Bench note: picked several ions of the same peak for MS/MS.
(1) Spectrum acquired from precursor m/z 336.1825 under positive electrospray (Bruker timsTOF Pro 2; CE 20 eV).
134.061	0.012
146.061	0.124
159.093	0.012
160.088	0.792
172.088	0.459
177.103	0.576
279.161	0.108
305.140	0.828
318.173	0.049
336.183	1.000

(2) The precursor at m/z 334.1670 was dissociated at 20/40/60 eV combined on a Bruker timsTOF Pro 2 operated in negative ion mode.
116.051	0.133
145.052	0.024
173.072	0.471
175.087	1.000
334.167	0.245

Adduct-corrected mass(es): 335.1752 from 336.1825 as [M+H]+, 335.1743 from 334.1670 as [M-H]-.
formula: C19H21N5O
fragments: from the [M-H]- precursor, 175.087 C10H11N2O-; 116.051 C8H6N-
smiles: CNC(=O)c1cc(C)ccc1NCc1nnc(-c2ccccc2)n1C
